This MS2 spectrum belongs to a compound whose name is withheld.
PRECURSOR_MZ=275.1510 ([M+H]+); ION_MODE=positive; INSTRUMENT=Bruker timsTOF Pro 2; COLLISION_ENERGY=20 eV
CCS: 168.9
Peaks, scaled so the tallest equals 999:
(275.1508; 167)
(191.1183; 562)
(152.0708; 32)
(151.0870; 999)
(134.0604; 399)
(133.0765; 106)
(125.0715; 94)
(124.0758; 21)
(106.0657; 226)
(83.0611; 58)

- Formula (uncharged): C14H18N4O2
- SMILES: CCc1ccnc(C(=O)NC(C)(C)c2noc(C)n2)c1
